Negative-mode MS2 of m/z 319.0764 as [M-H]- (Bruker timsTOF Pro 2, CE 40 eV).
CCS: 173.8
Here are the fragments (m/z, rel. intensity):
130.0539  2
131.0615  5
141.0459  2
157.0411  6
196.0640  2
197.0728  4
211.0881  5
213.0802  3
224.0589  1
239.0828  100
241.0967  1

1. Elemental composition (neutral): C15H16N2O4S
2. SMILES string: Cc1occc1C(=O)Nc1cccc2c1CCN2S(C)(=O)=O
